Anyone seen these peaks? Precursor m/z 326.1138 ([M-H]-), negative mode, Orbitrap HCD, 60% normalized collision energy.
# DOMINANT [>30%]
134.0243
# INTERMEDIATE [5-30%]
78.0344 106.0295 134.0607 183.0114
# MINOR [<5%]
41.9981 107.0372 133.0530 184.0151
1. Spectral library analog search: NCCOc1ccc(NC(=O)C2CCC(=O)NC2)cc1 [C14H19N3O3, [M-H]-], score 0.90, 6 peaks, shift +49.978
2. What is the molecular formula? C17H17N3O4
3. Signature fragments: 41.9981 = cyanate
4. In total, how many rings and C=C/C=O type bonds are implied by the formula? 11
5. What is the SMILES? NC(=O)COc1ccc(NC(=O)c2cc(C3CC3)[nH]c(=O)c2)cc1
